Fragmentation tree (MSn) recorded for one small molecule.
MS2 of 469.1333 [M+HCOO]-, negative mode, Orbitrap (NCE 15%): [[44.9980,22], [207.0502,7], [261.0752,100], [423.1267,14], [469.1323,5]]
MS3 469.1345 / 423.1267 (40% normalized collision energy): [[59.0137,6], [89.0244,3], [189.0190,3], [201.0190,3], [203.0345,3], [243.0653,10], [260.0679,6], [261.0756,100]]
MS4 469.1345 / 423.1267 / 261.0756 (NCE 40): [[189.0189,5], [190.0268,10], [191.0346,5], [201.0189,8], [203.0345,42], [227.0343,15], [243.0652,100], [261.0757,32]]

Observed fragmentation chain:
C21H25O12-, minus CH2O2 gives C20H23O10-, minus C6H10O5 gives C14H13O5-
formula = C20H24O10
smiles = CC(C)(O)C1Cc2cc3ccc(=O)oc3c(OC3OC(CO)C(O)C(O)C3O)c2O1
name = Rutarin
